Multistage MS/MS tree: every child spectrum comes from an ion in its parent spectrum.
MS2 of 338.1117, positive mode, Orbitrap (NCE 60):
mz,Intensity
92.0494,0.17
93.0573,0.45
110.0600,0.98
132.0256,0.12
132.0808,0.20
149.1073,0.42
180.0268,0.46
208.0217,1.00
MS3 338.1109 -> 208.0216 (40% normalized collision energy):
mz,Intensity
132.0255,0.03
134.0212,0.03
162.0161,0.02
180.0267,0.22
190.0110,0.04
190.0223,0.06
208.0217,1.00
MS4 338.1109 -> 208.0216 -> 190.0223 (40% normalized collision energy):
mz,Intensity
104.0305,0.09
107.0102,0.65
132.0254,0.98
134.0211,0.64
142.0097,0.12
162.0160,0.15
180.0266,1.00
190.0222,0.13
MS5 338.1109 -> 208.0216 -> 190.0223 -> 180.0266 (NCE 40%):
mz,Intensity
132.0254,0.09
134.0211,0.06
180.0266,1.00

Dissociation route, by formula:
C16H15F3N3O2+ -(C6H11FN2)-> C10H4F2NO2+
{"adduct": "[M+H]+", "formula": "C16H14F3N3O2", "smiles": "O=C(c1cc(C(F)(F)F)c[nH]c1=O)N(Cc1ccccn1)C1CC1"}
